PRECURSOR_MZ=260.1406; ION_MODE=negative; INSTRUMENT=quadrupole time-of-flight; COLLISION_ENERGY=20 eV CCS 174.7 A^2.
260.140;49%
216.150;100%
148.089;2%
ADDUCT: [M-H]-
FORMULA: C14H19N3O2
RDBE: 7
SMILES: Cc1cc(N2CCCC(C(=O)O)C2)nc(C2CC2)n1
